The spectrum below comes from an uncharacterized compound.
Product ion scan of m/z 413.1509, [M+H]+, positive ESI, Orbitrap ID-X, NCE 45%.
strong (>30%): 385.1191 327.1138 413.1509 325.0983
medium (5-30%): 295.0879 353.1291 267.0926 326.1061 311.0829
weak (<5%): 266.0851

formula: C22H21FN2O5
smiles: O(C)CC(=O)Nc1ccc2nc(-c3ccc(F)cc3)cc(OCC(=O)OCC)c2c1
name: ETHYL 2-{[2-(4-FLUOROPHENYL)-6-(2-METHOXYACETAMIDO)QUINOLIN-4-YL]OXY}ACETATE
